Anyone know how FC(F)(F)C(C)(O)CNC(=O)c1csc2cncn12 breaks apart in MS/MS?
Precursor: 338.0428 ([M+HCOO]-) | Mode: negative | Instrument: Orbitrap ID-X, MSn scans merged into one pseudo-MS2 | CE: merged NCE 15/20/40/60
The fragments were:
big peaks: 98.0247,123.0021,168.0276,222.0341,292.0373
mid-size peaks: 41.9983,57.9755,65.0144,68.9955,70.0296,81.9757
small peaks: 70.9835,95.9912,99.0022,180.0236
